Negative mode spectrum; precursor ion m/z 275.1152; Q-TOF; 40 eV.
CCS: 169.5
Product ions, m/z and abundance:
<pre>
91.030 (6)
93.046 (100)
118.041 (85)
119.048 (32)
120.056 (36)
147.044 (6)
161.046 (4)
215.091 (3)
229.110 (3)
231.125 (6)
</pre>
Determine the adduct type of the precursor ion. [M-H]-. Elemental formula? C13H16N4O3. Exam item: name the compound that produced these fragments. (2S)-2-({imidazo[1,2-b]pyridazin-3-yl}formamido)-4-methylpentanoic acid. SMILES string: CC(C)CC(NC(=O)c1cnc2cccnn12)C(=O)O.
